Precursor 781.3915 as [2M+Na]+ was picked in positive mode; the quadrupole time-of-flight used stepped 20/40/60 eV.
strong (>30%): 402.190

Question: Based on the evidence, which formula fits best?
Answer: C21H25N5O2
